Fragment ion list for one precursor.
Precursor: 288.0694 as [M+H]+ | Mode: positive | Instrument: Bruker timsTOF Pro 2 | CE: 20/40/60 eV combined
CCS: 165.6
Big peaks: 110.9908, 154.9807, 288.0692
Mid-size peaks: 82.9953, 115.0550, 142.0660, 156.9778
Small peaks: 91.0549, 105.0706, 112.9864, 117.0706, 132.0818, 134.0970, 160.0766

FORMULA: C15H13NO3S
SMILES: O=C(O)c1ccc(C(=O)N2CCc3ccccc3C2)s1
